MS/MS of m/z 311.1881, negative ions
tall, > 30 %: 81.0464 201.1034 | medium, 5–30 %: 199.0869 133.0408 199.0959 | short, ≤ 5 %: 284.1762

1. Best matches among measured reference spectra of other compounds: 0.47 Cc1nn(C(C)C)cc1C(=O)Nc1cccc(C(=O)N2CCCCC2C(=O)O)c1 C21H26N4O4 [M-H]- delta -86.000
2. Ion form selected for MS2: [M-H]-
3. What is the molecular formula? C18H24N4O
4. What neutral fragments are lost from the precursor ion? CHN (hydrogen cyanide) to 284.1762
5. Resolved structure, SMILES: CCn1nc(C)cc1C(=O)Nc1cccc(NC2CCCC2)c1
6. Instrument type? Bruker timsTOF Pro 2
7. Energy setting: 40 eV
8. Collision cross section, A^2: 188.4
